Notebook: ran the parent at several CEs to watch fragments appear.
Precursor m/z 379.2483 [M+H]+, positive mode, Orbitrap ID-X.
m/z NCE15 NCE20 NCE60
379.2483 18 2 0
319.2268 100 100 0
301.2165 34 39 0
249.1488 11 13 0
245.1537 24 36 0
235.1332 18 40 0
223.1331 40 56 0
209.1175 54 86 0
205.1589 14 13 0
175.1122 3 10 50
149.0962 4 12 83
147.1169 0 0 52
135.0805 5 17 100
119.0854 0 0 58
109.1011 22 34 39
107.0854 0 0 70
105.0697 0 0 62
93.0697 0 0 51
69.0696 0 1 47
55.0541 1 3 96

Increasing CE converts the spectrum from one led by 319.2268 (C20H31O3+) to one led by 135.0805 (C9H11O+).
Question: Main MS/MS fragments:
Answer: 319.2268 C20H31O3+; 301.2165 C20H29O2+; 249.1488 C15H21O3+; 245.1537 C16H21O2+; 235.1332 C14H19O3+; 223.1331 C13H19O3+; 209.1175 C12H17O3+; 205.1589 C14H21O+
Question: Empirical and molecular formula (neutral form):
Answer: C22H34O5
Question: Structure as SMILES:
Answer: CC(=O)OC1C(=O)C(C)=C(CCC(C)CC(=O)O)C2(C)CCCC(C)(C)C12
